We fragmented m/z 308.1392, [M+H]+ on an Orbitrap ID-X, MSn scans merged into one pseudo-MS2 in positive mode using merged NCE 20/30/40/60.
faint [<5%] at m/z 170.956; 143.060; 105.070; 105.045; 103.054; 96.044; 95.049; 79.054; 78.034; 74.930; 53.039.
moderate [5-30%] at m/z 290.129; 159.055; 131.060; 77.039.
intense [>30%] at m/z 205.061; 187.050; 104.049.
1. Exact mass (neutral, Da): 307.1321
2. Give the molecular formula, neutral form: C18H17N3O2
3. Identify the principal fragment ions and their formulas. 290.129 C18H16N3O+, 187.050 C10H7N2O2+, 159.055 C9H7N2O+, 131.060 C8H7N2+, 104.049 C7H6N+
4. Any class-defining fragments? 77.039 = phenyl
5. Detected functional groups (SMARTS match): amide, benzene ring, pyridine
6. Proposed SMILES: Cc1ccc2c(=O)c(C(=O)Nc3ccc(C)c(C)c3)c[nH]c2n1
